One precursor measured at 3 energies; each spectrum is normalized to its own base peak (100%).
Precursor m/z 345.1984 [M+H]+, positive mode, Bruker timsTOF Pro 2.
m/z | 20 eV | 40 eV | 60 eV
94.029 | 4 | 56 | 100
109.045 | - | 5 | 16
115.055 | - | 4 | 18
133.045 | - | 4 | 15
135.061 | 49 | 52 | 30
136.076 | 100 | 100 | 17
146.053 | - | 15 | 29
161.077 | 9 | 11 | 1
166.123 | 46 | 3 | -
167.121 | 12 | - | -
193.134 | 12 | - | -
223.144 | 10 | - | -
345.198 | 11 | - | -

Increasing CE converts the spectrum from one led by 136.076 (C8H10NO+) to one led by 94.029 (C5H4NO+).
1. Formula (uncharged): C20H25FN2O2
2. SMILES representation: CC(C)n1cccc1C(=O)N(C)C1CCOC(c2ccc(F)cc2)C1
